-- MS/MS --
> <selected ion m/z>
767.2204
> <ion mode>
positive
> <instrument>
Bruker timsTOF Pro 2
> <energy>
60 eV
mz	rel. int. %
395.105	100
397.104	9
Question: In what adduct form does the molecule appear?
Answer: [2M+Na]+
Question: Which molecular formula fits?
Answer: C19H18ClFN4O
